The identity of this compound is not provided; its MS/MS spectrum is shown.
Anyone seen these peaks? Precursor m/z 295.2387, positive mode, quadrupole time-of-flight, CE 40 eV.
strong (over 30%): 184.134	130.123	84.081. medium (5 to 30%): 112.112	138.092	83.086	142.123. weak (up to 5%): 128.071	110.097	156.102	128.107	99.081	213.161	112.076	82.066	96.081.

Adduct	[M+H]+
Neutral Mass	294.2307
Precursor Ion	C17H31N2O2+
Fragments	184.134 C10H18NO2+, 142.123 C8H16NO+, 138.092 C8H12NO+, 130.123 C7H16NO+, 128.071 C6H10NO2+, 112.112 C7H14N+, 84.081 C5H10N+, 83.086 C6H11+
Formula	C17H30N2O2
Rdbe	4
Groups	amide, tertiary amine, pyrrolidine
Smiles	CCOCC1CCN(C(=O)C2CN(C3CCCCC3)C2)C1
